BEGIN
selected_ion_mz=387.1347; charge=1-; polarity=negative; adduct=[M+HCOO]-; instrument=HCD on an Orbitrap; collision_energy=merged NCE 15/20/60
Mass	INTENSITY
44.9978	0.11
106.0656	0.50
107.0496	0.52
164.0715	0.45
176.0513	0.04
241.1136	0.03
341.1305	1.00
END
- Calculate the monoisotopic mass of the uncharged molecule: 342.1380
- Propose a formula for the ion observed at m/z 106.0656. C7H8N-
- To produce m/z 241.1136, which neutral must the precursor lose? C5H6O5
- Deduce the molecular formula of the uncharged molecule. C19H19FN2O3
- SMILES: Cc1ccccc1OCC(=O)NC1CC(=O)N(c2ccc(F)cc2)C1
